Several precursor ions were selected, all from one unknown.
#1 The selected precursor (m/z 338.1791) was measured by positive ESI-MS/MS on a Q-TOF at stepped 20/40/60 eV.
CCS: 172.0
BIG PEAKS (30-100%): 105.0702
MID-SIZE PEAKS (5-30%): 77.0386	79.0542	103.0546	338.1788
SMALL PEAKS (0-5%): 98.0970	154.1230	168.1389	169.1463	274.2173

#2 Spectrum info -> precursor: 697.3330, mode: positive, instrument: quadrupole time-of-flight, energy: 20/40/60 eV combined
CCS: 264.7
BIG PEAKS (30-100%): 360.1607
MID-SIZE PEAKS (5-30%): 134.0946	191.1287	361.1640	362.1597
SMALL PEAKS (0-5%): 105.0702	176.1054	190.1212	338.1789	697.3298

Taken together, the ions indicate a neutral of 337.1718 from 338.1791 as [M+H]+, 337.1719 from 697.3330 as [2M+Na]+.
{"formula": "C18H27NO3S", "fragments": "from the [2M+Na]+ precursor, 360.1607 C18H27NNaO3S+; 134.0946 C7H13NNa+; 105.0702 C8H9+", "smiles": "Cc1ccccc1CS(=O)(=O)C(C)C(=O)N1CC(C)CC(C)C1"}
